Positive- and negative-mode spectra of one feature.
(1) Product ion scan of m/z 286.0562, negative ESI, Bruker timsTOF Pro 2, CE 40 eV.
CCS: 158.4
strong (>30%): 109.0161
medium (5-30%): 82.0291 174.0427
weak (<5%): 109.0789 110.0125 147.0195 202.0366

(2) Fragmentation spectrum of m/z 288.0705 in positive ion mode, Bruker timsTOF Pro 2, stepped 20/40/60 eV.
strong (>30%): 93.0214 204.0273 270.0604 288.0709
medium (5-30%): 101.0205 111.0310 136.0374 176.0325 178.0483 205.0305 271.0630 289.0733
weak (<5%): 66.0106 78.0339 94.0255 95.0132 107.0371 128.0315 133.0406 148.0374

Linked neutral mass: 287.0635 from 286.0562 as [M-H]-; 287.0632 from 288.0705 as [M+H]+
Q: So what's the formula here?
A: C10H8F3N5O2
Q: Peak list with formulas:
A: from the [M+H]+ precursor, 270.0604 C10H7F3N5O+, 204.0273 C8H5F3NO2+, 178.0483 C7H7F3NO+, 176.0325 C7H5F3NO+, 101.0205 C2H4F3O+
Q: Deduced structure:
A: O=C(Nc1nnc[nH]1)c1ccc(OCC(F)(F)F)nc1
